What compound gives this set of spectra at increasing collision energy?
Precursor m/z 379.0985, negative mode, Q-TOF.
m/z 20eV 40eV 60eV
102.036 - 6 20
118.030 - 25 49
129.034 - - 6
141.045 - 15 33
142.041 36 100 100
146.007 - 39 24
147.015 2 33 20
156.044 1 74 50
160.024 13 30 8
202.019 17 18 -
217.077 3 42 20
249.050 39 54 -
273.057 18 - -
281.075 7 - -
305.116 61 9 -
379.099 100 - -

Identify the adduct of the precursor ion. [M-H]-. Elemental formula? C18H16N6O2S. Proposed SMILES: COc1ccccc1CNC(=O)CSc1nc2ccccc2c2nnnn12. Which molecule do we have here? N-[(2-methoxyphenyl)methyl]-2-{[1,2,3,4]tetrazolo[1,5-c]quinazolin-5-ylsulfanyl}acetamide.
